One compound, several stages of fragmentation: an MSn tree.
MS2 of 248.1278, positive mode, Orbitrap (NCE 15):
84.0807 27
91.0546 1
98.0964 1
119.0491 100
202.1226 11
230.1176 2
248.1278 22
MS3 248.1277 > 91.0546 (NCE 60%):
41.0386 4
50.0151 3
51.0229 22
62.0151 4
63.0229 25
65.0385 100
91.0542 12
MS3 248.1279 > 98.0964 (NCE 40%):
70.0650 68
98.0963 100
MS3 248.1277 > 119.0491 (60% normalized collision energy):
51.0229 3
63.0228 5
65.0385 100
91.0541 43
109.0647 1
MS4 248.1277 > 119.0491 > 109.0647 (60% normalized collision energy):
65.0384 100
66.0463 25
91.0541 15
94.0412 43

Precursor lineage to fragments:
C14H18NO3+ -(C7H11NO3)-> C7H7+
C14H18NO3+ -(C8H6O3)-> C6H12N+
C14H18NO3+ -(C6H11NO2)-> C8H7O+
Adduct	[M+H]+
Formula	C14H17NO3
Smiles	c1c(C)cccc1C(=O)N1CCCCC1C(=O)O
Name	1-(3-METHYLBENZOYL)PIPERIDINE-2-CARBOXYLIC ACID
